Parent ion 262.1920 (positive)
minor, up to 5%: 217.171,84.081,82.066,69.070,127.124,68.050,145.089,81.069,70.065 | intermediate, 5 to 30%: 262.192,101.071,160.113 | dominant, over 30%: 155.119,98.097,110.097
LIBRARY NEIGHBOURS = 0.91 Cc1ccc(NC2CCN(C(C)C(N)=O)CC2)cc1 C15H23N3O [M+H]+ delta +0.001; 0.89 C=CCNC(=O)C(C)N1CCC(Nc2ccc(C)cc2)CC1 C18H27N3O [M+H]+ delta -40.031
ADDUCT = [M+H]+
FORMULA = C15H23N3O
NAME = 2-{4-[(2-methylphenyl)amino]piperidin-1-yl}propanamide
SMILES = Cc1ccccc1NC1CCN(C(C)C(N)=O)CC1
INSTRUMENT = Bruker timsTOF Pro 2
COLLISION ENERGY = stepped 20/40/60 eV
CCS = 162.1
